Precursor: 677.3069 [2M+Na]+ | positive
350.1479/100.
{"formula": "C18H21N3O3", "fragments": "350.1479 C18H21N3NaO3+", "instrument": "Bruker timsTOF Pro 2", "collision_energy": "20 eV", "ccs": "264.1"}
